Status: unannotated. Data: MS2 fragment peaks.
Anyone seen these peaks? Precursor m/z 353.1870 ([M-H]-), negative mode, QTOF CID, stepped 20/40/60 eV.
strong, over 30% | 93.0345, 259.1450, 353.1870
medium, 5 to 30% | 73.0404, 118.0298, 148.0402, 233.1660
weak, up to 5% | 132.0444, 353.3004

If [M-H]- is correct, the neutral compound is 353.1870 + 1.0073 = 354.1943 Da.
10 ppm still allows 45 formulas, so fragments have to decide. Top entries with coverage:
C21H26N2O3 -0.2 ppm, 99%
C15H27N6O2P +2.7 ppm, 100%
C18H27FN2O4 -3.4 ppm, 99%
C14H23FN8O2 +4.2 ppm, 100%
Tied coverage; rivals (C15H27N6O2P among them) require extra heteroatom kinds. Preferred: C21H26N2O3, -0.2 ppm, RDBE 10.
Fragments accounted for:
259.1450 C15H19N2O2-, loss of C6H6O
233.1660 C14H21N2O-, loss of C7H4O2
118.0298 C7H4NO-, loss of C14H21NO2
93.0345 C6H5O-, loss of C15H20N2O2
73.0404 C2H5N2O-, loss of C19H20O2
Give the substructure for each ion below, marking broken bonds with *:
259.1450 *C(=O)NCC(=O)NCC(Cc1ccccc1)C(C)C
233.1660 *NCC(=O)NCC(Cc1ccccc1)C(C)C
118.0298 *NC(=O)c1ccc(*)cc1
93.0345 *c1ccc(O)cc1
What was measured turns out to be c1cccc(CC(CNC(=O)CNC(=O)c2ccc(O)cc2)C(C)C)c1, i.e. C21H26N2O3.
